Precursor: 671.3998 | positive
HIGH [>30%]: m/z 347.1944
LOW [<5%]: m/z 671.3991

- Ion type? [2M+Na]+
- What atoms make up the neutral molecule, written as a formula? C17H28N2O4
- Label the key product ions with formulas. 347.1944 C17H28N2NaO4+
- Instrument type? Bruker timsTOF Pro 2
- Energy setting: stepped 20/40/60 eV
- Collision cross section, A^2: 263.9
